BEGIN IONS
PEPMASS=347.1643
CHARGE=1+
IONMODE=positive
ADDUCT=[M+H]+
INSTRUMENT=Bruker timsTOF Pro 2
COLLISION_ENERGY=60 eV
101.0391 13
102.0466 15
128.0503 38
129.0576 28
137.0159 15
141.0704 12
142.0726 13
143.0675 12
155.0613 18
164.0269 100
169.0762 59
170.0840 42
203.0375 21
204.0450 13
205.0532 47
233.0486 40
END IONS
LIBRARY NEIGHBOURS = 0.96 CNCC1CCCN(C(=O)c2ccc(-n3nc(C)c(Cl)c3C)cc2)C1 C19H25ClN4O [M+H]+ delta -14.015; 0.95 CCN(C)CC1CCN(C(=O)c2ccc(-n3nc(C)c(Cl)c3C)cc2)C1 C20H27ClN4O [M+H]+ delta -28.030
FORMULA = C18H23ClN4O
FRAGMENTS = 233.0486 C12H10ClN2O+; 205.0532 C11H10ClN2+; 203.0375 C11H8ClN2+; 170.0840 C11H10N2+; 169.0762 C11H9N2+; 129.0576 C9H7N+; 128.0503 C9H6N+
RDBE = 9
SMILES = c1(C)nn(-c2ccc(C(=O)N3CCC(CNC)C3)cc2)c(C)c1Cl
